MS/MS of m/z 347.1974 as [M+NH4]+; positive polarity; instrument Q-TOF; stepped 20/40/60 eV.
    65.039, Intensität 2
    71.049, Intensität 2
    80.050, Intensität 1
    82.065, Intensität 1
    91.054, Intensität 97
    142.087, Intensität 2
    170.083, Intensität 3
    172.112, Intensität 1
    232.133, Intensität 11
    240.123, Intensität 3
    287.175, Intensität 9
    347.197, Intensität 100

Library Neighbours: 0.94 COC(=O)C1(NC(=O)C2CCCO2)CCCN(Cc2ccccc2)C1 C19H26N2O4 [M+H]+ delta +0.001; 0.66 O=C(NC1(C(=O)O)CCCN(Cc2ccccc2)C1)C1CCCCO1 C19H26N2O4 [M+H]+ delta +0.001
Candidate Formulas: C9H24FN7O3S (-2.9 ppm), C17H20FN5O (-4.9 ppm), C12H20FN7O3 (+7.3 ppm); 36 CHNOPSFCl formulas within 10 ppm
Formula: C17H20FN5O
Groups: lactam, tertiary amine, benzene ring, aryl fluoride
Smiles: O=C1NCCCC1N1CCn2c(Cc3ccccc3F)nnc2C1
